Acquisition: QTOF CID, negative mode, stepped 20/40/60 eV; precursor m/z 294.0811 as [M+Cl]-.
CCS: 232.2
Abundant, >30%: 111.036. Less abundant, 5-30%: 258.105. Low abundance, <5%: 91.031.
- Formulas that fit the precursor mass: C14H14FN3O (-1.5 ppm), C16H18ClN (-4.2 ppm), C9H17N5O2S (+5.4 ppm), C8H19ClFN3O3 (+7.0 ppm), C13H19ClFNO (-8.6 ppm); 14 CHNOPSFCl formulas within 10 ppm
- Which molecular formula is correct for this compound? C14H14FN3O
- Write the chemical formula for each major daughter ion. 258.105 C14H13FN3O-, 111.036 C5H4FN2-
- Structure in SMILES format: c1nccc(NC(=O)NC(C)c2ccccc2)c1F
- Compound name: 3-(3-fluoropyridin-4-yl)-1-[(1R)-1-phenylethyl]urea
